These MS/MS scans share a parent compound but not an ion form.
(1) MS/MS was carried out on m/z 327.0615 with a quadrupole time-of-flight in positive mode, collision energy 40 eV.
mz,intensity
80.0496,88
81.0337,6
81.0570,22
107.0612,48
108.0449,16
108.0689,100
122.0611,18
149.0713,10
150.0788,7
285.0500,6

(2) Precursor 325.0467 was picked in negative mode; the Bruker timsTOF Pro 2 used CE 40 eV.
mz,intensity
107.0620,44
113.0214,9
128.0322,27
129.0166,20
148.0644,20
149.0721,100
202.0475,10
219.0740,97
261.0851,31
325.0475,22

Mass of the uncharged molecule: 326.0542 from 327.0615 as [M+H]+, 326.0540 from 325.0467 as [M-H]-.
formula	C14H12F2N2O3S
fragments	from the [M+H]+ precursor, 285.0500 C12H11F2N2O2S+; 150.0788 C8H10N2O+; 149.0713 C8H9N2O+
smiles	CC(=O)Nc1cccc(NS(=O)(=O)c2cc(F)cc(F)c2)c1
